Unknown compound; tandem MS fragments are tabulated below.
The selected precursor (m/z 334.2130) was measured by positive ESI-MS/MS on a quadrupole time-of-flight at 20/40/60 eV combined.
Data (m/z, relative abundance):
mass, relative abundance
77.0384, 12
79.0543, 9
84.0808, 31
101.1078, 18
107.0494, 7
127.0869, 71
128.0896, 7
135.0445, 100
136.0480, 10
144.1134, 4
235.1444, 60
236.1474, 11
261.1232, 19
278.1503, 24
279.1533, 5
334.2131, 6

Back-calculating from [M+H]+, 334.2130 - 1.0073 yields a neutral mass of 333.2057 Da.
With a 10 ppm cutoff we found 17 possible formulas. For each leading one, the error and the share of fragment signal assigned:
C11H27N9OS -0.6 ppm, 87%
C18H27N3O3 +1.4 ppm, 92%
C13H28ClN7O +4.0 ppm, 87%
C12H28N7O2P +4.5 ppm, 66%
Result: C18H27N3O3 explains the most MS/MS signal at +1.4 ppm, RDBE 7.
Working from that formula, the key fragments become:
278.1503 C14H20N3O3+, loss of butene (C4H8)
235.1444 C13H19N2O2+, loss of C5H9NO
135.0445 C8H7O2+, loss of C10H21N3O
127.0869 C6H11N2O+, loss of C12H17NO2
84.0808 C5H10N+, loss of C13H18N2O3; tetrahydropyridinium (piperidine type)
Candidate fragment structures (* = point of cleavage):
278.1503 *NC(=O)N1CCC(NC(=O)c2cccc(C)c2O)CC1
235.1444 *N1CCC(NC(=O)c2cccc(C)c2O)CC1
135.0445 *C(=O)c1cccc(C)c1O
84.0808 *C1CCN(*)CC1
What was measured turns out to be Cc1cccc(C(=O)NC2CCN(C(=O)NC(C)(C)C)CC2)c1O, i.e. C18H27N3O3.
